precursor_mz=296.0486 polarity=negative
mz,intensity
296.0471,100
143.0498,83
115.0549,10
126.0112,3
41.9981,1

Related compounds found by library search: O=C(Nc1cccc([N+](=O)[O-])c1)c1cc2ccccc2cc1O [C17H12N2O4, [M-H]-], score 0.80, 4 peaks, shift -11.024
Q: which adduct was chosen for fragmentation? [M-H]-
Identify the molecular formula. C17H12ClNO2
Fragment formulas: 143.0498 C10H7O-; 115.0549 C9H7-
Is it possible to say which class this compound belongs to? Naphthalenes / Naphthalenecarboxylic acids and derivatives
Annotation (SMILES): O=C(Nc1ccc(Cl)cc1)c1cc2ccccc2cc1O
Instrument: Orbitrap ID-X
Which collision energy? NCE 20/45/60 merged
